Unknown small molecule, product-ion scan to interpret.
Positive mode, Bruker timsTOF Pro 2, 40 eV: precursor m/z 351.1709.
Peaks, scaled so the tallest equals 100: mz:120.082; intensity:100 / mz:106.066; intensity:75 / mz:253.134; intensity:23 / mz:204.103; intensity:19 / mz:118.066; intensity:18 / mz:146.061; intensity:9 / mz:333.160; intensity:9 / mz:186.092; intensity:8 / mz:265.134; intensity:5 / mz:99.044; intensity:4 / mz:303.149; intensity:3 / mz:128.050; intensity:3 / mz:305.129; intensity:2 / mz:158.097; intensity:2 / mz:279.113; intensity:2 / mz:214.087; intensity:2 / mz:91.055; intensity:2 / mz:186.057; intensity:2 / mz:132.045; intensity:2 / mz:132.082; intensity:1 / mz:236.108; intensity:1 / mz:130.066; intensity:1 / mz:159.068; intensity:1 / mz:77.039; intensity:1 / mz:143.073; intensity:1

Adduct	[M+H]+
Precursor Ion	C21H23N2O3+
Formula	C21H22N2O3
Rdbe	12
Name	N-{4-[2-(2,3-dihydro-1H-indol-1-yl)-2-oxoethyl]phenyl}oxolane-3-carboxamide
Smiles	O=C(Nc1ccc(CC(=O)N2CCc3ccccc32)cc1)C1CCOC1
